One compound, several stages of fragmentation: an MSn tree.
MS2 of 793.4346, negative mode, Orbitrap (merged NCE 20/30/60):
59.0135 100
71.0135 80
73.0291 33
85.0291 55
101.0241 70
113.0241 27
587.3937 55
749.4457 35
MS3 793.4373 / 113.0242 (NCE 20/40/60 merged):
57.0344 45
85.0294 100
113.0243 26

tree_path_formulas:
C42H65O14-, minus C37H60O11 gives C5H5O3-
Anyone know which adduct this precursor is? [M-H]-
Candidate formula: C42H66O14
Chemical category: Terpene glycosides
Can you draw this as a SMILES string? C1(O)C(OC2CCC3(C)C(CCC4(C)C3CC=C3C5C(C)C(C)CCC5(C(=O)O)CCC34C(=O)O)C2(C)C)OC(C)C(OC2OC(CO)C(O)C(O)C2O)C1O
Known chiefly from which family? Rubiaceae
